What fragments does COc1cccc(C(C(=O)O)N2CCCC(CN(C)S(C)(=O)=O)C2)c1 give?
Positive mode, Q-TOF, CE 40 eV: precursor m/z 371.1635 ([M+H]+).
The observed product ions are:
[94.0417]=12 C6H6O+ / [98.0970]=16 C6H12N+ / [109.0652]=100 C7H9O+ / [121.0654]=10 C8H9O+ / [137.0601]=31 C8H9O2+ / [165.0550]=85 C9H9O3+
[207.1167]=90 / [325.1587]=22 C16H25N2O3S+
